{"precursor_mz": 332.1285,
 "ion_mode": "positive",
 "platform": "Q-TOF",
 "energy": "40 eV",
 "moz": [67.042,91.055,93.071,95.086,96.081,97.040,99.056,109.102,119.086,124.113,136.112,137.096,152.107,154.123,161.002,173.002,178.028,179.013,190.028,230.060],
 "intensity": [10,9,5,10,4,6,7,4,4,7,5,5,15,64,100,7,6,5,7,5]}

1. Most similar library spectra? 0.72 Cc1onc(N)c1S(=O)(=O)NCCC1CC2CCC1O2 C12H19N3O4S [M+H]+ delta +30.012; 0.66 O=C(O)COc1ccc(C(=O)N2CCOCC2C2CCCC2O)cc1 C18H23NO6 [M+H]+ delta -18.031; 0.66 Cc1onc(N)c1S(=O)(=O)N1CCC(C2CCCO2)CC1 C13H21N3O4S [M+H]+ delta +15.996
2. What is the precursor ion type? [M+H]+
3. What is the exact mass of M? 331.1202
4. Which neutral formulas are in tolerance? C11H15F2N7O3 (+2.4 ppm), C13H21N3O5S (+3.1 ppm), C16H17F4NO2 (+5.1 ppm), C16H26ClNS2 (+5.1 ppm), C17H13N7O (+9.3 ppm); 61 CHNOPSFCl formulas within 10 ppm
5. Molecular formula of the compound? C13H21N3O5S
6. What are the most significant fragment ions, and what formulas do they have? 161.002 C4H5N2O3S+, 154.123 C9H16NO+, 152.107 C9H14NO+
7. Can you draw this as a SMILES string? Cc1onc(N)c1S(=O)(=O)N1CCCCC1CCCC(=O)O
8. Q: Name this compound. 4-{1-[(3-amino-5-methyl-1,2-oxazol-4-yl)sulfonyl]piperidin-2-yl}butanoic acid
